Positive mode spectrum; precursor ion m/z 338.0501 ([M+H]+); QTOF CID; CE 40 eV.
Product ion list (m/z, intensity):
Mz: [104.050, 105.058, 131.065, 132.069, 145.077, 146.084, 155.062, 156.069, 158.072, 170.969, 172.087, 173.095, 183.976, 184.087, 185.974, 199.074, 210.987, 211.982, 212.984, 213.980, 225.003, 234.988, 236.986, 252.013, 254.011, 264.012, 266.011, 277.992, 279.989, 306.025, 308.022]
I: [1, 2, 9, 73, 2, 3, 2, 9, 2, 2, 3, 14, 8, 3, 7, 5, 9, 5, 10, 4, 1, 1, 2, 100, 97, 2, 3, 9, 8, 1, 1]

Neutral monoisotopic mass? 337.0426
What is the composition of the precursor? C14H17BrN3O2+
Can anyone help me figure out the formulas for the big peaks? 277.992 C11H9BrN3O+; 252.013 C10H11BrN3+; 172.087 C10H10N3+; 156.069 C10H8N2+
Any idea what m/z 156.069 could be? C10H8N2+
Going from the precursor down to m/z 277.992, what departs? C3H8O
Best-fit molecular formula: C14H16BrN3O2
Total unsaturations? 8
Notes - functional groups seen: amide, methoxy, benzene ring, pyrazole, aryl bromide
Best-matching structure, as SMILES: COCCC(=O)Nc1cc(C)nn1-c1cccc(Br)c1
Chemical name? N-[1-(3-bromophenyl)-3-methyl-1H-pyrazol-5-yl]-3-methoxypropanamide
